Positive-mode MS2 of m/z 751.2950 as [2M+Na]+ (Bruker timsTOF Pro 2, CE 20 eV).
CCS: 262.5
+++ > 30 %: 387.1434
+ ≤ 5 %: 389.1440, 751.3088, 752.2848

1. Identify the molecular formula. C20H20N4O3
2. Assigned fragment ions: 387.1434 C20H20N4NaO3+
3. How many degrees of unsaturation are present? 13
